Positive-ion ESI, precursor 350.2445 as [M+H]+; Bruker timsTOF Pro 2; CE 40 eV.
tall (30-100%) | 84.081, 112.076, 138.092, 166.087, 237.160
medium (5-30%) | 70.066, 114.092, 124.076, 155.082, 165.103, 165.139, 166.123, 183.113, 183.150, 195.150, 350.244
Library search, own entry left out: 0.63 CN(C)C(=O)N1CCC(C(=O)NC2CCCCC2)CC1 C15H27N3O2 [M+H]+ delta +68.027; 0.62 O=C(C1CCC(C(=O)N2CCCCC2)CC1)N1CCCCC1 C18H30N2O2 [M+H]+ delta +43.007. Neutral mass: 349.2365. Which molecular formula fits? C19H31N3O3. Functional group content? amide; tertiary amine; piperidine. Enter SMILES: O=C(NCC1CC1)C1CCCN(C(=O)C2CN(C3CCOCC3)C2)C1.
